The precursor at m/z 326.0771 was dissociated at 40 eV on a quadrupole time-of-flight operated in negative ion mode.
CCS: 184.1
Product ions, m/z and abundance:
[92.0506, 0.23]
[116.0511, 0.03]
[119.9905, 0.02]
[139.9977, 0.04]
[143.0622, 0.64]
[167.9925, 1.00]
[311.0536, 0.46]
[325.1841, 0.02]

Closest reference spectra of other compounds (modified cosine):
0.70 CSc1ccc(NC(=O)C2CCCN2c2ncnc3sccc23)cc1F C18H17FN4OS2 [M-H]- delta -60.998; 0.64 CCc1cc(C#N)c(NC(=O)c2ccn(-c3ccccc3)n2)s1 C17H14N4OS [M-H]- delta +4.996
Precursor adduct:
[M-H]-
Give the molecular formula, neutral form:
C17H14FN3OS
Annotate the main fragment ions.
311.0536 C16H10FN3OS-; 167.9925 C7H3FNOS-; 139.9977 C6H3FNS-; 92.0506 C6H6N-
Degrees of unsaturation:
12
Functional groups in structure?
amide, thioether, benzene ring, pyrazole, aryl fluoride
Tentative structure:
CSc1ccc(NC(=O)c2ccn(-c3ccccc3)n2)cc1F
